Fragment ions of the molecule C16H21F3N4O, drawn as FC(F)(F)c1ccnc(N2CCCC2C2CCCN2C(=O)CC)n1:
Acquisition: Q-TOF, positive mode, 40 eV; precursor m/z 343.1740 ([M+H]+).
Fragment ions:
large, 30-100%: 124.1131 176.0439
medium, 5-30%: 79.0553 95.0866 107.0866 112.1127 216.0753 287.1486
Ion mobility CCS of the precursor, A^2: 173.1
